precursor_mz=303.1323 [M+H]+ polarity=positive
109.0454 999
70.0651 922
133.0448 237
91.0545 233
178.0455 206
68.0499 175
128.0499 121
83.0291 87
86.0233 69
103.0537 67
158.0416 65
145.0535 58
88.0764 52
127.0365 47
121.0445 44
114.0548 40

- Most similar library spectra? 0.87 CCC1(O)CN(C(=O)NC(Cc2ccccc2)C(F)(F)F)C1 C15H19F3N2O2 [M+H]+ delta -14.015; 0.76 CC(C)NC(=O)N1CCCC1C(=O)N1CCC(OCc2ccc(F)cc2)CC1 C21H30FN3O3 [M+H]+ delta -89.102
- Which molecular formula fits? C14H17F3N2O2
- Assign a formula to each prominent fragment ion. 133.0448 C9H6F+, 91.0545 C7H7+, 70.0651 C4H8N+
- What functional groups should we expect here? alcohol; urea; benzene ring; pyrrolidine; trifluoromethyl
- Output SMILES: O=C(NC(Cc1ccccc1)C(F)(F)F)N1CCC(O)C1
- Instrument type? Bruker timsTOF Pro 2
- Energy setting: 60 eV
- Collision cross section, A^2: 159.8
